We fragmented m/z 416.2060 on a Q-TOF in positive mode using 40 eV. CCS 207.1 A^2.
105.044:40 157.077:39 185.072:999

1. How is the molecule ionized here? [M+Na]+
2. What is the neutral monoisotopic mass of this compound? 393.2165
3. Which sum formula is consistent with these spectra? C22H27N5O2
4. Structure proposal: CC(C)c1nc(C2CCCCCN2C(=O)c2nc(C3CC3)n3ccccc23)no1
